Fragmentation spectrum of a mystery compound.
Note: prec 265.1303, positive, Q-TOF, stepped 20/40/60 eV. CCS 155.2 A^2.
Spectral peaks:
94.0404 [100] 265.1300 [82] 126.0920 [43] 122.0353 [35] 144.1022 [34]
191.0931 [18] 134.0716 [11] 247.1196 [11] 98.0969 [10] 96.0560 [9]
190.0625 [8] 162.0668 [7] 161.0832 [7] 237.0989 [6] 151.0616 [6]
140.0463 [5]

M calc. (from [M+H]+): 265.1303 - 1.0073 = 264.1230 Da
Accurate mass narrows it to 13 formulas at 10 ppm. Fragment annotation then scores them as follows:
C9H17FN4O4 -1.4 ppm, 43%
C12H16N4O3 +3.0 ppm, 100%
C10H18F2N4S +3.8 ppm, 45%
C10H13FN8 -6.4 ppm, 42%
Unlike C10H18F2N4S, C12H16N4O3 can explain m/z 126.0920, namely as C7H12NO+.
Record: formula C12H16N4O3; mass accuracy +3.0 ppm; RDBE 7; chosen by fragment support.
Fragment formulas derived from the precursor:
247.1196 C12H15N4O2+, loss of water (H2O)
191.0931 C9H11N4O+, loss of C3H6O2 (methyl acetate or propionic acid)
144.1022 C7H14NO2+, loss of C5H3N3O
134.0716 C7H8N3+, loss of C5H9NO3
126.0920 C7H12NO+, loss of C5H5N3O2
122.0353 C5H4N3O+, loss of C7H13NO2
98.0969 C6H12N+, loss of C6H5N3O3
96.0560 C4H6N3+, loss of C8H11NO3
94.0404 C4H4N3+, loss of C8H13NO3
Bond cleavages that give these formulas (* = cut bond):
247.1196 *C(=O)C(C)CN(C(=O)c1nccnc1N)C1CC1
191.0931 *CN(C(=O)c1nccnc1N)C1CC1
144.1022 *N(CC(C)C(=O)O)C1CC1
122.0353 *C(=O)c1nccnc1N
It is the C12H16N4O3 compound drawn as CC(CN(C(=O)c1nccnc1N)C1CC1)C(=O)O.
